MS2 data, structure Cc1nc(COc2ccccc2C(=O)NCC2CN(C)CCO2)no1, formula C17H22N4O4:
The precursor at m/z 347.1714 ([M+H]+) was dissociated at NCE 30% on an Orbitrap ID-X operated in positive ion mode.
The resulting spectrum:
> 30 %	217.061 [C11H9N2O3+]
5–30 %	114.091 [C6H12NO+] 121.028 [C7H5O2+] 175.051 [C9H7N2O2+] 347.172 [C17H23N4O4+]
≤ 5 %	43.018 [C2H3O+]
